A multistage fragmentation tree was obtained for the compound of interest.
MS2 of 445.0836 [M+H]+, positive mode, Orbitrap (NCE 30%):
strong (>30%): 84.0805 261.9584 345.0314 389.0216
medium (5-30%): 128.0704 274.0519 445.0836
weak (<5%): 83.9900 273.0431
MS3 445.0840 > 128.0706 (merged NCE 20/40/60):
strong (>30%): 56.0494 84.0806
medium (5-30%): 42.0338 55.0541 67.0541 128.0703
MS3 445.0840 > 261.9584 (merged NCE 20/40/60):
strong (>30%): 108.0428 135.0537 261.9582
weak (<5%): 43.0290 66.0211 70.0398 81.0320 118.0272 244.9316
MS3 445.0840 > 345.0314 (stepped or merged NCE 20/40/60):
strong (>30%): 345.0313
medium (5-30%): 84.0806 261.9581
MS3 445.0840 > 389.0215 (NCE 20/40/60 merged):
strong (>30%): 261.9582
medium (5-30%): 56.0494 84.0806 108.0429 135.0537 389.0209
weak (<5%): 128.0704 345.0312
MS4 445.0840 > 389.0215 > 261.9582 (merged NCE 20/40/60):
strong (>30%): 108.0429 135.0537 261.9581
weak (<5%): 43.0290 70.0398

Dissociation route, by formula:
C15H22IN6O2+ -(C9H12IN5)-> C6H10NO2+
C15H22IN6O2+ -(C10H17NO2)-> C5H5IN5+
C15H22IN6O2+ -(C5H8O2)-> C10H14IN6+
C15H22IN6O2+ -(C4H8)-> C11H14IN6O2+ -(C6H9NO2)-> C5H5IN5+
1. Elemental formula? C15H21IN6O2
2. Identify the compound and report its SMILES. CC(C)(C)OC(=O)N1CCCC(n2nc(I)c3c(N)ncnc32)C1
